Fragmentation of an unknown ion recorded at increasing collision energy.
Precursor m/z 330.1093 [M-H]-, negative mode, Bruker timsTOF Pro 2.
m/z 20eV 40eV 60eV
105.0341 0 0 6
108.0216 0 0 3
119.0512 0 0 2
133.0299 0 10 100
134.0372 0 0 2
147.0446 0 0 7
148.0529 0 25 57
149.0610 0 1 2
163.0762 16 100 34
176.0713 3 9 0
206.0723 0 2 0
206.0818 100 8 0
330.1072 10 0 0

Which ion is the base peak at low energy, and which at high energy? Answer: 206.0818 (C11H12NO3-) and 133.0299 (C8H5O2-), respectively.
fragments	206.0818 C11H12NO3-; 163.0762 C10H11O2-; 148.0529 C7H6N3O-; 133.0299 C8H5O2-
formula	C16H17N3O5
smiles	COc1ccc2c(c1)OCC(C(=O)Nc1ccn(CC(=O)O)n1)C2
name	2-[3-(7-methoxy-3,4-dihydro-2H-1-benzopyran-3-amido)-1H-pyrazol-1-yl]acetic acid
